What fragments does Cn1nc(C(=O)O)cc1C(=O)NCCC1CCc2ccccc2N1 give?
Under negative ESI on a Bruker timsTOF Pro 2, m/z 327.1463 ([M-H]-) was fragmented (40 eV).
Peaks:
156.081 ; intensité 3 C11H10N-
144.082 ; intensité 100 C10H10N-
125.040 ; intensité 5
125.036 ; intensité 22 C5H5N2O2-
110.012 ; intensité 3 C4H2N2O2-
81.046 ; intensité 19 C4H5N2-
Collision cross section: 180.9
